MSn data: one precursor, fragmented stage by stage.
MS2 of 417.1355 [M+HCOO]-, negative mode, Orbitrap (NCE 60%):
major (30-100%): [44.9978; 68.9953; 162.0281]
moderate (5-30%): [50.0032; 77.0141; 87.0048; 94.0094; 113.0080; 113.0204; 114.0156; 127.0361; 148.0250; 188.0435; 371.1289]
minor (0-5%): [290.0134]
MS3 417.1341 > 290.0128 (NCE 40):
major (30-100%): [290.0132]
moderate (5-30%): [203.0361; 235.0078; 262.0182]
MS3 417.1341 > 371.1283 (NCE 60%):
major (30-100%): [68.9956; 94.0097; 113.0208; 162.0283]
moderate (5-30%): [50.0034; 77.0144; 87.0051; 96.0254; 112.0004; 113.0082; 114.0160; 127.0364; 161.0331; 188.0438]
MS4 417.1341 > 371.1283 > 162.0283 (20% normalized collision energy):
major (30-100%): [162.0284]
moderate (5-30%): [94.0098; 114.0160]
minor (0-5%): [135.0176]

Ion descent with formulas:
C18H18F5N4O2- -(CH2O2)-> C17H16F5N4- -(C12H13F2N)-> C5H3F3N3-
Question: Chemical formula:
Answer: C17H17F5N4
Question: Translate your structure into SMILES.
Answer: Fc1ccc(CN2CCC(Nc3ccc(C(F)(F)F)nn3)CC2)cc1F
